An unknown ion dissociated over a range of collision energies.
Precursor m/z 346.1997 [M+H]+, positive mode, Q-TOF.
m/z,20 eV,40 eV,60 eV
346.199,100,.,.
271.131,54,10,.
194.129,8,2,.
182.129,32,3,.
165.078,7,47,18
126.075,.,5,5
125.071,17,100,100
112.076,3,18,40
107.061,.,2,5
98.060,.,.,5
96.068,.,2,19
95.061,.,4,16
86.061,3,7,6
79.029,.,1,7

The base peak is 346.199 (C16H24N7O2+) when the collision energy is low and 125.071 (C6H9N2O+) when it is high.
- Assigned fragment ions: 271.131 C13H15N6O+, 182.129 C9H16N3O+, 165.078 C7H9N4O+, 125.071 C6H9N2O+, 112.076 C6H10NO+, 96.068 C5H8N2+, 95.061 C5H7N2+
- From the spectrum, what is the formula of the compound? C16H23N7O2
- What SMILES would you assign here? CNC(=O)c1ccc(NCC2OCCN(C)C2c2ccnn2C)nn1
